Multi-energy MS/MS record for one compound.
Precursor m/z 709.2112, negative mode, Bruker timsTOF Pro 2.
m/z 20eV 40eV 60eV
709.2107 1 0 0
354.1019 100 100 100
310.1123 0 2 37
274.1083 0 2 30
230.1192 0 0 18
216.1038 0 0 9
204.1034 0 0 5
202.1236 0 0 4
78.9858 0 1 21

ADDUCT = [2M-H]-
FRAGMENTS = 354.1019 C16H20NO6S-; 310.1123 C15H20NO4S-; 274.1083 C15H16NO4-; 230.1192 C14H16NO2-; 78.9858 CH3O2S-
FORMULA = C16H21NO6S
SMILES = CS(=O)(=O)Cc1ccc(C(=O)N2C(C(=O)O)CC3CCCCC32)o1
NAME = 1-[5-(methanesulfonylmethyl)furan-2-carbonyl]-octahydro-1H-indole-2-carboxylic acid
